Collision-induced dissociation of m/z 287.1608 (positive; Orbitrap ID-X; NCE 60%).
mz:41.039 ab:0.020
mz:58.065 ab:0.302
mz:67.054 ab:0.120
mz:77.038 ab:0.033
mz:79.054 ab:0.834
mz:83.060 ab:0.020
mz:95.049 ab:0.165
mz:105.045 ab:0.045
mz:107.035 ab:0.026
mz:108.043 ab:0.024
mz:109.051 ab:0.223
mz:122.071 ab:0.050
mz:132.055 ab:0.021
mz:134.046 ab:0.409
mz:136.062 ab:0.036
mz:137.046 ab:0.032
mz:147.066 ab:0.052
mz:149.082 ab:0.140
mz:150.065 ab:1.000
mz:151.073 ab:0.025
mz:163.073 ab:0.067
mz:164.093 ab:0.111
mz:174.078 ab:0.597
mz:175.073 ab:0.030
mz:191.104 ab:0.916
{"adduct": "[M+H]+", "formula": "C14H18N6O", "name": "abacavir", "smiles": "C1=CC(CO)CC1n1cnc2c(NC3CC3)nc(N)nc21"}
